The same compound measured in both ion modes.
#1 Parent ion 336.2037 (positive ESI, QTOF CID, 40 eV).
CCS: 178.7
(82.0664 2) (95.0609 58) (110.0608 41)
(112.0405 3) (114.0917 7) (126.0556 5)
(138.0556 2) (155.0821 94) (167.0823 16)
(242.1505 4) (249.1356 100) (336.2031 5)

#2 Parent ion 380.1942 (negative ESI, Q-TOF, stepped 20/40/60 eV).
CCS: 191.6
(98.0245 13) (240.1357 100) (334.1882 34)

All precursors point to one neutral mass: 335.1964 from 336.2037 as [M+H]+, 335.1960 from 380.1942 as [M+HCOO]-.
Molecular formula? C16H25N5O3
Give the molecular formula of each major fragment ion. from the [M+HCOO]- precursor, 334.1882 C16H24N5O3-; 240.1357 C11H18N3O3-; 98.0245 C4H4NO2-
Can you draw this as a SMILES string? Cc1n[nH]cc1CNC(=O)C1CC(=O)N(CCN2CCOCC2)C1
